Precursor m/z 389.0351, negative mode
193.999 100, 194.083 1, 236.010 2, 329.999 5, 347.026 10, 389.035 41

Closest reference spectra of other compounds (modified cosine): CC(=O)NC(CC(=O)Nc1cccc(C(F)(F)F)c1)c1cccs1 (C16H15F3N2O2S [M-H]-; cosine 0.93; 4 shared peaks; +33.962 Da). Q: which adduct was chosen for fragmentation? [M-H]-. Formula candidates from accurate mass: C16H14ClF3N2O2S (+1.8 ppm), C18H15Cl2F3O2 (+5.8 ppm), C11H6F4N8O4 (-6.2 ppm); 232 CHNOPSFCl formulas within 10 ppm. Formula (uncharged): C16H14ClF3N2O2S. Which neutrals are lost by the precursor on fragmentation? C2H2O (ketene) to 347.026. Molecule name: N-[4-chloro-3-(trifluoromethyl)phenyl]-3-acetamido-3-(thiophen-2-yl)propanamide. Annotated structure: CC(=O)NC(CC(=O)Nc1ccc(Cl)c(C(F)(F)F)c1)c1cccs1. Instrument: Bruker timsTOF Pro 2. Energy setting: 20/40/60 eV combined. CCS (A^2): 184.2.
